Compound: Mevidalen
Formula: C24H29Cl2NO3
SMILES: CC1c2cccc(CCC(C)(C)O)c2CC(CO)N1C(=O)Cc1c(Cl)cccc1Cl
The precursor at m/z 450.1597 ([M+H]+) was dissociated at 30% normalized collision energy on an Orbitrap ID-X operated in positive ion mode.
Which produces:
Intense (>30%): 246.186 [C16H24NO+], 228.175 [C16H22N+]
Moderate (5-30%): 203.998 [C8H8Cl2NO+], 211.149 [C16H19+], 172.112 [C12H14N+], 158.977 [C7H5Cl2+], 185.133 [C14H17+], 187.149 [C14H19+], 157.102 [C12H13+], 169.102 [C13H13+], 155.086 [C12H11+], 199.148 [C15H19+]
